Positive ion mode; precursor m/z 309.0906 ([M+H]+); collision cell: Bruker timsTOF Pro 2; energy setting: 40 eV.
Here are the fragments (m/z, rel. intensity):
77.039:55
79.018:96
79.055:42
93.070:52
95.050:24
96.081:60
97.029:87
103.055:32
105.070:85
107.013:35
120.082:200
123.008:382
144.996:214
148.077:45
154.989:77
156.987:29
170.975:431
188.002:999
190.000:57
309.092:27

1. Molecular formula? C14H16N2O4S
2. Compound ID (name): N-(4-ethylphenyl)-5-methyl-4-sulfamoylfuran-2-carboxamide
3. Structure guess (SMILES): Cc1oc(C(=O)Nc2ccc(CC)cc2)cc1S(N)(=O)=O
